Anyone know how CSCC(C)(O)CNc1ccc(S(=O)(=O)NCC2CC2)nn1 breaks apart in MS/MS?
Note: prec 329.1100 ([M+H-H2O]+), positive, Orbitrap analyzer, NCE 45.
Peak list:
55.0541, 0.24
61.0104, 0.33
101.0416, 0.28
146.0710, 0.31
148.0870, 0.23
227.0599, 1.00
